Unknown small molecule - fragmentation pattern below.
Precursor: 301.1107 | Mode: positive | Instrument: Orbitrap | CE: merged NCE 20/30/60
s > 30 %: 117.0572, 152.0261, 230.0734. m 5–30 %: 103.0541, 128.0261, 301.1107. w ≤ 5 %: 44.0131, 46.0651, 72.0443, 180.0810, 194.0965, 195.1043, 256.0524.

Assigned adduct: [M+H]+. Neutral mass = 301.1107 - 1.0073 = 300.1034 Da.
Elemental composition C17H17ClN2O (+1.6 ppm, RDBE 10), picked from 21 formulas within 5 ppm.
Breaking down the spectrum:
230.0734 C14H13ClN+, loss of C3H5NO
195.1043 C14H13N+, loss of C3H5ClNO
152.0261 C8H7ClN+, loss of C9H11NO
128.0261 C6H7ClN+, loss of C11H11NO
117.0572 C8H7N+, loss of C9H11ClNO
103.0541 C8H7+, loss of C9H11ClN2O
46.0651 C2H8N+, loss of C15H10ClNO
Possible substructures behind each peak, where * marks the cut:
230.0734 *Nc1ccc(Cl)cc1C(*)(C)c1ccccc1
128.0261 *Nc1ccc(Cl)cc1*
103.0541 *C(*)(C)c1ccccc1
Assigned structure CCN=C1Nc2ccc(Cl)cc2C(C)(c2ccccc2)O1; molecular formula C17H17ClN2O.
